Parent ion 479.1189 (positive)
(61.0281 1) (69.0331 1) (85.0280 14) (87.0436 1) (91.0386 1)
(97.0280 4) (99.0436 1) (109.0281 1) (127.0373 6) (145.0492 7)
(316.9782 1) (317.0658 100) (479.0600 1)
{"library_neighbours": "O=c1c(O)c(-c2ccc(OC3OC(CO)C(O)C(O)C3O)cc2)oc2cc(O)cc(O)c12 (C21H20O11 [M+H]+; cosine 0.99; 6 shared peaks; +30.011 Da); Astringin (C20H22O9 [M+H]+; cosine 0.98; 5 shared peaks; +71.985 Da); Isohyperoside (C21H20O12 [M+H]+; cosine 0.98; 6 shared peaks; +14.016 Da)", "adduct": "[M+H]+", "neutral_mass": "478.1111", "formula": "C22H22O12", "class": "Flavonoid glycosides", "np_class": "Shikimates and Phenylpropanoids / Flavonoids / Flavonols", "groups": "phenol, alcohol, methoxy, glycoside, benzene ring", "name": "isorhamnetin-3-O-glucoside", "smiles": "COc1cc(-c2oc3cc(O)cc(O)c3c(=O)c2OC2OC(CO)C(O)C(O)C2O)ccc1O", "instrument": "Orbitrap ID-X", "collision_energy": "NCE 20"}
